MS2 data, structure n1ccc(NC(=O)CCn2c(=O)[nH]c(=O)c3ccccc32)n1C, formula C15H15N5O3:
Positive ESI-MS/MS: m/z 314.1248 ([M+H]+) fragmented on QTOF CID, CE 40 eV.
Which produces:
MINOR, below 5%: m/z 99.0570	146.0231 [C8H4NO2+]	189.0661 [C10H9N2O2+]
INTERMEDIATE, 5-30%: m/z 175.0506 [C9H7N2O2+]
DOMINANT, above 30% of base peak: m/z 98.0719 [C4H8N3+]	132.0448	152.0814 [C7H10N3O+]	163.0505 [C8H7N2O2+]
CCS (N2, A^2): 173.7
